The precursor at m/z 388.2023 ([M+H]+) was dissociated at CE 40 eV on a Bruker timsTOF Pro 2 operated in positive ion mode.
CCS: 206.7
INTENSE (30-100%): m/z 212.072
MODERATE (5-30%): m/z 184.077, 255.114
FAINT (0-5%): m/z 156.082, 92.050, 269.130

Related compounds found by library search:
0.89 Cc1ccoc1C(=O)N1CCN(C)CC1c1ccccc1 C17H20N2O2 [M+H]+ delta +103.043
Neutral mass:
387.1947
Molecular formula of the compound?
C24H25N3O2
Write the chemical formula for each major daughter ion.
255.114 C15H15N2O2+; 212.072 C13H10NO2+; 184.077 C12H10NO+
Identify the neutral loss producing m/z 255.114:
C9H11N
Structure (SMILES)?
Cc1ccnc(Oc2ccc(C(=O)N3CCN(C)CC3c3ccccc3)cc2)c1
